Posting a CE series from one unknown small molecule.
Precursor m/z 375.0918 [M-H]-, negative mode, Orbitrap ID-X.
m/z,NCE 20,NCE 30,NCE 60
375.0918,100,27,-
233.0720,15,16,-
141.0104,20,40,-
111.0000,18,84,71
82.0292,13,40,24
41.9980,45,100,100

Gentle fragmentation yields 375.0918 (C19H17ClFN2O3-) as the main ion, while stronger fragmentation makes 41.9980 (CNO-) the main ion.
Question: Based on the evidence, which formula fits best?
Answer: C19H18ClFN2O3
Question: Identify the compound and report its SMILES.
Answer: COc1ccc(Cl)cc1C(=O)NCC1CC(=O)N(c2ccc(F)cc2)C1
